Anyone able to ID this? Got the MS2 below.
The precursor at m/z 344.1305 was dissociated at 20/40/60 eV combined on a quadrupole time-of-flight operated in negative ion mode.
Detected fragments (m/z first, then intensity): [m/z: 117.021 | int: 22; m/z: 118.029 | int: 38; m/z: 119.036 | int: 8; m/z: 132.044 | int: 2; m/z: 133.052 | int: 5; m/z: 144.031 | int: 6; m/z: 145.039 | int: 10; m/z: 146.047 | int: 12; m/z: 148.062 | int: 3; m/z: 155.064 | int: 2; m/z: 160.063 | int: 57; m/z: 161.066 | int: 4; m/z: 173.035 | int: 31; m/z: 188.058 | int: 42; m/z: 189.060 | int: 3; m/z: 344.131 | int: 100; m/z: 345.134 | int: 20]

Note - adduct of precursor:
[M-H]-
Exact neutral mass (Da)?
345.1372
Precursor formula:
C15H18N7OS-
Which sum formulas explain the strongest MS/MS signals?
188.058 C8H6N5O-; 173.035 C7H3N5O-; 160.063 C7H6N5-
Which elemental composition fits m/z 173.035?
C7H3N5O-
For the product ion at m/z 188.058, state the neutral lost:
C7H12N2S
State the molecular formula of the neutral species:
C15H19N7OS
RDB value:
10
Key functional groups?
amide; aniline nitrogen; imidazole; thiazole; pyrimidine
Structural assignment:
CCc1nc(CN(C)C(=O)CN(C)c2ncnc3nc[nH]c23)cs1
